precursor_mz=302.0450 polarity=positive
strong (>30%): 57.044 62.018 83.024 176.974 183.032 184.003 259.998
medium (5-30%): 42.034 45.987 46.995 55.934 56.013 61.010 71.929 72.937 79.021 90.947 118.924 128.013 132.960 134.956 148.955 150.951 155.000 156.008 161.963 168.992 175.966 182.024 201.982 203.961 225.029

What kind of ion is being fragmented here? [M+H]+. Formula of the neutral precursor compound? C12H13Cl2N3O2. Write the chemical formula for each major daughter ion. 259.998 C9H8Cl2N3O2+; 225.029 C9H8ClN3O2+; 132.960 C5H3Cl2+; 83.024 C3H3N2O+. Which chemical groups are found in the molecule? benzene ring, aryl chloride. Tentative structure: Cc1n[nH]c(=O)n1-c1cc(OC(C)C)c(Cl)cc1Cl. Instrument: Orbitrap ID-X. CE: 60% (normalized).
